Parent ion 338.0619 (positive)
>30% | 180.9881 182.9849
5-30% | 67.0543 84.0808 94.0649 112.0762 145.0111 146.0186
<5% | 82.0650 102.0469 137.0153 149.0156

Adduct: [M+H]+. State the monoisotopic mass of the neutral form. 337.0539. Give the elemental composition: C16H16ClNO3S. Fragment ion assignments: 180.9881 C9H6ClS+; 146.0186 C9H6S+; 84.0808 C5H10N+. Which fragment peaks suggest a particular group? 84.0808 = tetrahydropyridinium (piperidine type). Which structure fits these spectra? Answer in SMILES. C(=O)(O)C1CCN(C(=O)Cc2csc3ccc(Cl)cc23)CC1. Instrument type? Bruker timsTOF Pro 2. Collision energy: 60 eV. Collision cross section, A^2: 176.3.
